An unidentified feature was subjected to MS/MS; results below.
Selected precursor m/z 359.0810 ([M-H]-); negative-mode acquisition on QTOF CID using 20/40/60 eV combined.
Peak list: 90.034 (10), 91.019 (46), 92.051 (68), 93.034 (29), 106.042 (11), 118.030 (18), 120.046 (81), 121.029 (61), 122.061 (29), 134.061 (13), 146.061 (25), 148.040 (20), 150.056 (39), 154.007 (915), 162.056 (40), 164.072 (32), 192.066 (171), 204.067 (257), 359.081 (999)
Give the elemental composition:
C18H17ClN2O4
Annotation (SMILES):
O=C(CCNC(=O)c1ccc(Cl)cc1)NCc1ccc2c(c1)OCO2
